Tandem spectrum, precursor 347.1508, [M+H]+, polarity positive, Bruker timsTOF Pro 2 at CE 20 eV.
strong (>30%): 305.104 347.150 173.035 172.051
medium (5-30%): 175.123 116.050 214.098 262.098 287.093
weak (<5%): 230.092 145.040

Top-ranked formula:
C20H18N4O2
How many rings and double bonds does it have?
14
Structure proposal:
CC(C)N(Cc1ccc(C#N)cc1)C(=O)c1n[nH]c2ccccc2c1=O
